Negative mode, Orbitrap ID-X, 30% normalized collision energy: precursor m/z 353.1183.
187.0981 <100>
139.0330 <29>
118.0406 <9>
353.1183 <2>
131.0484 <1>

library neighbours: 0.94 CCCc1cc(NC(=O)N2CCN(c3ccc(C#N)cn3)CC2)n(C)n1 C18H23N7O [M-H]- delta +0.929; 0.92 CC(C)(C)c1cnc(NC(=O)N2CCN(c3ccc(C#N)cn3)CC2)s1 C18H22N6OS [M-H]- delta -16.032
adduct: [M-H]-
neutral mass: 354.1263
formula: C17H18N6OS
smiles: N#Cc1ccc(N2CCN(C(=O)Nc3nc(C4CC4)cs3)CC2)nc1
name: 4-(5-cyanopyridin-2-yl)-N-(4-cyclopropyl-1,3-thiazol-2-yl)piperazine-1-carboxamide
